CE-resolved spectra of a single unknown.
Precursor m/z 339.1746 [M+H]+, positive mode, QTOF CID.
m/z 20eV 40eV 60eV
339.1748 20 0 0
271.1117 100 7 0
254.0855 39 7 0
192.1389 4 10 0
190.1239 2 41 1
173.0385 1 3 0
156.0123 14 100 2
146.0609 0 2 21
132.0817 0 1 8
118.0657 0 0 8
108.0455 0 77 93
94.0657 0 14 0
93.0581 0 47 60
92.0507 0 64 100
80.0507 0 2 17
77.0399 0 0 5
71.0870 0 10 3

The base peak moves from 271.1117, C12H19N2O3S+, at the lowest energy to 92.0507, C6H6N+, at the highest.
Assign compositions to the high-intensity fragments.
271.1117 C12H19N2O3S+; 254.0855 C12H16NO3S+; 192.1389 C12H18NO+; 190.1239 C12H16NO+; 156.0123 C6H6NO2S+; 94.0657 C6H8N+; 93.0581 C6H7N+; 92.0507 C6H6N+
Molecular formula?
C17H26N2O3S
Structure, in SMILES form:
CCC(CC)C(=O)Nc1ccc(S(=O)(=O)NC2CCCC2)cc1
